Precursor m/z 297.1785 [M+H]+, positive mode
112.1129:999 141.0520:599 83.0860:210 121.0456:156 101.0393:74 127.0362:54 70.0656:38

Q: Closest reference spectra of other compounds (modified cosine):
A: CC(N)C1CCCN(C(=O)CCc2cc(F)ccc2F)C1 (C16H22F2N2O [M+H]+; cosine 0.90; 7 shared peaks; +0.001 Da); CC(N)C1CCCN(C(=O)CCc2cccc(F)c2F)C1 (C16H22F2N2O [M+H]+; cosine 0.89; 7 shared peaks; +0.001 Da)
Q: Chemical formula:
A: C16H22F2N2O
Q: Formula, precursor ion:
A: C16H23F2N2O+
Q: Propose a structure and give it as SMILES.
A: CC1(C)CN(C(=O)CCc2cc(F)ccc2F)CCC1N
Q: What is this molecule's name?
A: 1-(4-amino-3,3-dimethylpiperidin-1-yl)-3-(2,5-difluorophenyl)propan-1-one
Q: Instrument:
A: Bruker timsTOF Pro 2
Q: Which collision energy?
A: 40 eV
Q: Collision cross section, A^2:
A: 164.8
